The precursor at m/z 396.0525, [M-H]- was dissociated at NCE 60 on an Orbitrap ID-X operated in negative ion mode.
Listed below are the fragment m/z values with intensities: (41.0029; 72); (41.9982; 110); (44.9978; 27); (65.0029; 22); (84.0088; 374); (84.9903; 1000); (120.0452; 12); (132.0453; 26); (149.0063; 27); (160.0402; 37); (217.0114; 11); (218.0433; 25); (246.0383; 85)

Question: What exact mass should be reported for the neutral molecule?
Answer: 397.0596
Question: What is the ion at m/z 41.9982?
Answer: CNO-
Question: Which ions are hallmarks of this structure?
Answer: 41.9982 = cyanate
Question: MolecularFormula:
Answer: C18H14F3NO4S
Question: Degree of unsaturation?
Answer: 11
Question: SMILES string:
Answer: O=C(NCC(O)c1ccc(-c2cccs2)o1)c1ccc(OC(F)(F)F)cc1
